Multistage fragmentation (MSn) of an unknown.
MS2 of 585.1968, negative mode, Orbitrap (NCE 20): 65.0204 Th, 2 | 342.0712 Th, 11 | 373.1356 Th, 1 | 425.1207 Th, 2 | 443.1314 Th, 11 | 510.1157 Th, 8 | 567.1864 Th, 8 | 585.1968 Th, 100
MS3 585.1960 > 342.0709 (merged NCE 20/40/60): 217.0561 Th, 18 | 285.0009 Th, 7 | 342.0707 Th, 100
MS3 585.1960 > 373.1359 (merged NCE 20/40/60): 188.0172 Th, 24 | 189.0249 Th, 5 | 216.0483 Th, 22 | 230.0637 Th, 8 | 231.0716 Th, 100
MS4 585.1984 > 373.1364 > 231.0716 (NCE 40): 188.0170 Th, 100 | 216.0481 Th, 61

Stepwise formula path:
C34H34ClN2O3S- -(C15H17NO2)-> C19H17ClNOS-
Which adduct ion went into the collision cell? [M-H]-
From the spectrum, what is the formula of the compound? C34H35ClN2O3S
Identify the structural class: Organoheterocyclic compounds > Quinolines and derivatives
In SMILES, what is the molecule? c1cccc2ccc(COc3ccc4c(c3)c(SC(C)(C)C)c(CC(C)(C)C(=O)O)n4Cc3ccc(Cl)cc3)nc12
Structure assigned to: Quiflapon
